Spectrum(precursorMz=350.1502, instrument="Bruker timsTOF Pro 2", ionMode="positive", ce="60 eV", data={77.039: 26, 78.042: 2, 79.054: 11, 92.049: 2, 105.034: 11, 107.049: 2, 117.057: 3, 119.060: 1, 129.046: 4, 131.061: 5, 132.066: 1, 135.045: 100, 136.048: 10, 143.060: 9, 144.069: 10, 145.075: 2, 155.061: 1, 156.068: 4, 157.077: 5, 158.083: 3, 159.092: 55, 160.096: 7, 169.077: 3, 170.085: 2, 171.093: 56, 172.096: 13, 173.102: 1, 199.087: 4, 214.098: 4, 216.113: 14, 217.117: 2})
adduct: [M+H-H2O]+
candidate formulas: C20H21N3O4 (+0.8 ppm), C12H25F4N3O3S (-4.9 ppm), C15H24ClF6N (+9.1 ppm); 75 CHNOPSFCl formulas within 10 ppm
formula: C20H21N3O4
fragments: 171.093 C11H11N2+, 159.092 C10H11N2+, 135.045 C8H7O2+
smiles: O=C(CNc1ccccc1N1CCCC1=O)NCc1ccc2c(c1)OCO2
name: N-[(1,3-dioxaindan-5-yl)methyl]-2-{[2-(2-oxopyrrolidin-1-yl)phenyl]amino}acetamide
